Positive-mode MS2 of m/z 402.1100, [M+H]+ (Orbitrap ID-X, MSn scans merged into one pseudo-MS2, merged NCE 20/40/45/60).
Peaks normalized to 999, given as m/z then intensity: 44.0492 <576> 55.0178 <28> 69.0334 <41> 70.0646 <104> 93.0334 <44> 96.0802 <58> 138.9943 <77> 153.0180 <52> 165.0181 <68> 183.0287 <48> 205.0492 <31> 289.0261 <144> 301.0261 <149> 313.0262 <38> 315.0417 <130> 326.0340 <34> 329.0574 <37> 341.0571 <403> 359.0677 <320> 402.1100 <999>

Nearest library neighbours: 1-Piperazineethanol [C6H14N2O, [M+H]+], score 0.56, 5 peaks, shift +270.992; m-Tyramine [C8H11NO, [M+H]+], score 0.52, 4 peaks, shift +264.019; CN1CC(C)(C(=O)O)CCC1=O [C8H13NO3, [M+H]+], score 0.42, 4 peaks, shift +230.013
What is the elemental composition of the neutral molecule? C21H20ClNO5
Annotate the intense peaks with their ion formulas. 359.0677 C19H16ClO5+; 341.0571 C19H14ClO4+; 301.0261 C16H10ClO4+; 289.0261 C15H10ClO4+; 44.0492 C2H6N+
Key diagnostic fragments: 153.0180 = flavonoid A-ring RDA ion (1,3A+), 70.0646 = pyrrolinium (proline/pyrrolidine immonium)
Which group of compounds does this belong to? Phenylpropanoids and polyketides > Flavonoids > Flavones
Molecule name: riviciclib
Proposed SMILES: CN1CCC(c2c(O)cc(O)c3c(=O)cc(-c4ccccc4Cl)oc23)C1CO
